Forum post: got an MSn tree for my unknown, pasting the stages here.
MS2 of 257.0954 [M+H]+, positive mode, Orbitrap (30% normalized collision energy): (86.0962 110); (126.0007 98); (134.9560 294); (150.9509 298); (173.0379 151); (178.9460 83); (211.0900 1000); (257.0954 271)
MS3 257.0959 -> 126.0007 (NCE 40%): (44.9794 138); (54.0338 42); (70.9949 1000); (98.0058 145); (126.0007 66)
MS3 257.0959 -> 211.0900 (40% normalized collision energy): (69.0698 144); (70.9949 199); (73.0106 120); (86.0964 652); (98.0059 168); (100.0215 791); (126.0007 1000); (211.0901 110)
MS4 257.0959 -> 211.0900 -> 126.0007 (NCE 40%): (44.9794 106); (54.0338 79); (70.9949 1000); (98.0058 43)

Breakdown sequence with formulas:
C11H17N2O3S+ -(C6H13NO2)-> C5H4NOS+
C11H17N2O3S+ -(CH2O2)-> C10H15N2OS+ -(C5H11N)-> C5H4NOS+
{"formula": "C11H16N2O3S", "smiles": "Cc1ncsc1C(=O)NC(C(=O)O)C(C)(C)C"}
